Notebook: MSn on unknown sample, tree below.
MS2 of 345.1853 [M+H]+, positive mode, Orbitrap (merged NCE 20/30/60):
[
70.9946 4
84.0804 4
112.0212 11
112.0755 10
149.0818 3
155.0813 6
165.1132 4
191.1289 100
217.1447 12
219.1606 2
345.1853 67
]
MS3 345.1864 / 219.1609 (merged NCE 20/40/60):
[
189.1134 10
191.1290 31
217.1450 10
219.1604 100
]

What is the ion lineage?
C17H25N6S+, minus C5H6N2S gives C12H19N4+
{"formula": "C17H24N6S", "smiles": "Cc1nc(CN2CCN(c3nccc(N4CCCC4)n3)CC2)cs1", "name": "2-{4-[(2-methyl-1,3-thiazol-4-yl)methyl]piperazin-1-yl}-4-(pyrrolidin-1-yl)pyrimidine"}
